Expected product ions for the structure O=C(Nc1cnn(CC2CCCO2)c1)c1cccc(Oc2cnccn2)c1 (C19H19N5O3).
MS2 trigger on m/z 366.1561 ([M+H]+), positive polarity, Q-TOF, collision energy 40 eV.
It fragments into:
mass <- c(85.0658, 143.0610, 171.0558, 173.0722, 199.0508, 265.0720, 266.0815, 282.0988, 294.0997, 366.1560)
rel_int <- c(7, 3, 18, 5, 100, 4, 3, 22, 6, 5)
annotation <- c("C5H9O+", "C9H7N2+", "C10H7N2O+", "C10H9N2O+", "C11H7N2O2+", "C14H9N4O2+", NA, "C14H12N5O2+", "C15H12N5O2+", "C19H20N5O3+")
Collision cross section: 200.7
